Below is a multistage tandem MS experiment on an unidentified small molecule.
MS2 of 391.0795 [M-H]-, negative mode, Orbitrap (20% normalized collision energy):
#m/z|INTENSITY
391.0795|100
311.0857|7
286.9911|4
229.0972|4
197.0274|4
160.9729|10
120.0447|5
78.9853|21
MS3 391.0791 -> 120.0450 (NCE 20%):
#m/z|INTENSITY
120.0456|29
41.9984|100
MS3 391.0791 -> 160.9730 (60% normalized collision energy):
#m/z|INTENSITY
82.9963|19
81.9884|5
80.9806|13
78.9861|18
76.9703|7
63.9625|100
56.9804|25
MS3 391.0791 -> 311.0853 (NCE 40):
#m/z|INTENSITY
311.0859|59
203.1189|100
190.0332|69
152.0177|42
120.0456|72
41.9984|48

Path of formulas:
C18H19N2O4S2- -(C11H13NO3S2)-> C7H6NO-
C18H19N2O4S2- -(C13H14N2O2)-> C5H5O2S2-
C18H19N2O4S2- -(CH4O2S)-> C17H15N2O2S-
{"formula": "C18H20N2O4S2", "smiles": "CS(=O)(=O)c1csc(C(=O)N2CCC(NC(=O)c3ccccc3)CC2)c1"}
